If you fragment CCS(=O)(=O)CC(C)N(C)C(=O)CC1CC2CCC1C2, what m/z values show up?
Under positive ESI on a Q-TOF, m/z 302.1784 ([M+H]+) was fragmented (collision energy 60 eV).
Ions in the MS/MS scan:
strong (>30%): 95.086 109.102
medium (5-30%): 67.055 72.081 77.039 79.054 81.001 81.070 91.054 93.070 107.085 109.032
weak (<5%): 77.006 94.078 135.048 208.171
Collision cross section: 169.7
